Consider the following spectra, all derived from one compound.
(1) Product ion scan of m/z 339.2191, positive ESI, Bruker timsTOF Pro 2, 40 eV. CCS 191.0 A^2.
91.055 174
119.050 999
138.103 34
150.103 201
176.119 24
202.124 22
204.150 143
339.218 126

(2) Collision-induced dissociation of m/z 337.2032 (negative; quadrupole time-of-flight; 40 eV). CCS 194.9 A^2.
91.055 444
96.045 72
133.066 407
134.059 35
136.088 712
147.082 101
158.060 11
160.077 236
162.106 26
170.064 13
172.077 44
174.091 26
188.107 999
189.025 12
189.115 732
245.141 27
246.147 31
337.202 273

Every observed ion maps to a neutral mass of 338.2118 from 339.2191 as [M+H]+; 338.2105 from 337.2032 as [M-H]-.
{"formula": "C20H26N4O", "fragments": "from the [M-H]- precursor, 189.115 C10H13N4-, 188.107 C12H14NO-, 136.088 C7H10N3-, 133.066 C9H9O-, 91.055 C7H7-", "smiles": "Cc1ccccc1C(=O)NC1CCN(c2ccnc(C(C)C)n2)CC1"}
